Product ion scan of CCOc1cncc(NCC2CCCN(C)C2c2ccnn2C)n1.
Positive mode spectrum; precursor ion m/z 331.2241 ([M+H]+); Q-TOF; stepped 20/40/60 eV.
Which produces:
strong (>30%): 124.052 [C5H6N3O+] 149.108 [C9H13N2+] 180.151 [C10H18N3+] 331.225 [C17H27N6O+] | medium (5-30%): 83.061 [C4H7N2+] 84.081 [C5H10N+] 95.062 [C5H7N2+] 110.097 [C7H12N+] 152.083 [C7H10N3O+] 190.099 [C10H12N3O+] 192.150 [C11H18N3+] 218.130 [C12H16N3O+] 249.172 [C13H21N4O+] 300.183 [C16H22N5O+] | weak (<5%): 95.025 [C4H3N2O+] 96.060 121.077 [C7H9N2+] 135.093 [C8H11N2+] 161.108 [C10H13N2+] 162.067 [C8H8N3O+]
